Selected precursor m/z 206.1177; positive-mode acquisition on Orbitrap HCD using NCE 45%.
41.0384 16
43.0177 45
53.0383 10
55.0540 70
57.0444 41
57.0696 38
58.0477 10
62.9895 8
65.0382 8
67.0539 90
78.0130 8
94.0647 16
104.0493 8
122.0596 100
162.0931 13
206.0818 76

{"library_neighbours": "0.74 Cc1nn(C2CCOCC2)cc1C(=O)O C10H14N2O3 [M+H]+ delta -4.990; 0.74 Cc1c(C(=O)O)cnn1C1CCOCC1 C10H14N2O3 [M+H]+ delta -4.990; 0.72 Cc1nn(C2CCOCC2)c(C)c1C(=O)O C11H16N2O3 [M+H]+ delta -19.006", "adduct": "[M+H-H2O]+", "neutral_mass": "223.1208", "candidate_formulas": "C12H17NO3 (+0.6 ppm), C10H19F2NS (+1.6 ppm), C9H18FNO4 (-4.5 ppm), C7H18ClN5O (+4.5 ppm)", "formula": "C12H17NO3", "fragments": "122.0596 C7H8NO+; 94.0647 C6H8N+; 67.0539 C5H7+; 57.0696 C4H9+; 55.0540 C4H7+; 53.0383 C4H5+; 43.0177 C2H3O+; 41.0384 C3H5+"}
